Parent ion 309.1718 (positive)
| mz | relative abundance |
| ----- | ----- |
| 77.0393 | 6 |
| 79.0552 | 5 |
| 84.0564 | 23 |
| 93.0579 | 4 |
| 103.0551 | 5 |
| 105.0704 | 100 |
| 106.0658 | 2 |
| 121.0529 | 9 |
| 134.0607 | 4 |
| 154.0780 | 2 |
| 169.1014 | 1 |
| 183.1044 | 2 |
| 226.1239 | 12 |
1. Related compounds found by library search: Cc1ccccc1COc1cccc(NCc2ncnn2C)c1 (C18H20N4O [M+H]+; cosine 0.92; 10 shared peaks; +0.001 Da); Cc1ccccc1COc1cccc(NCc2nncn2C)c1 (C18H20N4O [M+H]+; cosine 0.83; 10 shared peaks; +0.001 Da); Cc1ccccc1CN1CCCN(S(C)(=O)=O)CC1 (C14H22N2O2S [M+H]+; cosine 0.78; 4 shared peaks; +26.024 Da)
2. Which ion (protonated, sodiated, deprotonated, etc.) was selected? [M+H]+
3. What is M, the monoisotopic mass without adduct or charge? 308.1637
4. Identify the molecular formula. C18H20N4O
5. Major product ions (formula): 226.1239 C15H16NO+; 105.0704 C8H9+; 84.0564 C3H6N3+
6. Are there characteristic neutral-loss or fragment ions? 77.0393 = phenyl
7. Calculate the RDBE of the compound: 11
8. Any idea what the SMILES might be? Cc1cccc(COc2cccc(NCc3ncnn3C)c2)c1
9. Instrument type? Bruker timsTOF Pro 2
10. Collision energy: 40 eV
11. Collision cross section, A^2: 167.3
